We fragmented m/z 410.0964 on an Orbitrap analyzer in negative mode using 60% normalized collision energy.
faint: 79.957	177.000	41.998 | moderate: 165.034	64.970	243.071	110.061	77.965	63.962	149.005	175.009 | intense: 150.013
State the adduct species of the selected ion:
[M-H]-
Mass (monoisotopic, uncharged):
411.1035
Ion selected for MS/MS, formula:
C16H20N5O4S2-
Identify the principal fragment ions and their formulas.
243.071 C12H11N4S-; 165.034 C4H9N2O3S-; 150.013 C6H4N3S-; 149.005 C6H3N3S-; 110.061 C6H8NO-; 77.965 NO2S-; 64.970 HO2S-; 63.962 O2S-
Formula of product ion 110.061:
C6H8NO-
Single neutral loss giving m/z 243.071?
C4H9NO4S
Fingerprint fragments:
41.998 = cyanate
Molecular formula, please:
C16H21N5O4S2
What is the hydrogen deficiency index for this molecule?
9
Moieties:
amide, sulfonamide, benzene ring, piperidine, morpholine
Assigned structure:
O=C(Nc1cccc2nsnc12)C1CCN(S(=O)(=O)N2CCOCC2)CC1
Annotated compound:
N-(2,1,3-BENZOTHIADIAZOL-4-YL)-1-(MORPHOLINE-4-SULFONYL)PIPERIDINE-4-CARBOXAMIDE
